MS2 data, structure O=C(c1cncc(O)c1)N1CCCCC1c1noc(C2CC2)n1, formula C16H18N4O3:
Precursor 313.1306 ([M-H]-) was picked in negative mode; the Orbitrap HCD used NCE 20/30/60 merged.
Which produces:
# 30-100%
109.0402 [C5H5N2O-], 203.0818 [C11H11N2O2-], 313.1300 [C16H17N4O3-]
# 5-30%
41.0140 [CHN2-], 93.0214, 201.0662 [C11H9N2O2-], 286.1192 [C15H16N3O3-]
# 0-5%
41.9981 [CNO-], 68.0010 [C2N2O-], 94.0292 [C5H4NO-], 119.0244 [C6H3N2O-], 137.0350 [C6H5N2O2-], 160.0271 [C8H4N2O2-], 162.0301 [C7H4N3O2-], 175.0504 [C9H7N2O2-], 228.0770
